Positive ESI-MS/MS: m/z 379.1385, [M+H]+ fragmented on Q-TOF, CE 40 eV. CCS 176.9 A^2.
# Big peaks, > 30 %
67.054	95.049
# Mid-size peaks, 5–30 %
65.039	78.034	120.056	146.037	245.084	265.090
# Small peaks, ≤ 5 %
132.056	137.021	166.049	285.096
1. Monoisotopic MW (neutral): 378.1304
2. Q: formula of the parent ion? C18H18F3N4O2+
3. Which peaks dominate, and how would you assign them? 285.096 C12H12F3N4O+, 265.090 C12H11F2N4O+, 245.084 C12H10FN4O+, 166.049 C6H7F3NO+, 95.049 C6H7O+, 78.034 C5H4N+, 67.054 C5H7+, 65.039 C5H5+
4. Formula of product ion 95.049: C6H7O+
5. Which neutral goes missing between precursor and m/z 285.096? C6H6O
6. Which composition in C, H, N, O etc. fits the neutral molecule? C18H17F3N4O2
7. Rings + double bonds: 11
8. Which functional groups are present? amide; pyridine; pyrrolidine; trifluoromethyl; alkyne
9. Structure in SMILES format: CC(C)C#CC(=O)N1CCC(c2nc(-c3ccccn3)no2)(C(F)(F)F)C1
10. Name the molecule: 4-methyl-1-{3-[3-(pyridin-2-yl)-1,2,4-oxadiazol-5-yl]-3-(trifluoromethyl)pyrrolidin-1-yl}pent-2-yn-1-one
